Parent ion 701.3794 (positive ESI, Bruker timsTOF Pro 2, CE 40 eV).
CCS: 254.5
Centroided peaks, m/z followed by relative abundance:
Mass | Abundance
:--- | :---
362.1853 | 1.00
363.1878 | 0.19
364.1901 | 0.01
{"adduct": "[2M+Na]+", "neutral_mass": "339.1947", "formula": "C20H25N3O2", "precursor_ion": "C40H50N6NaO4+"}
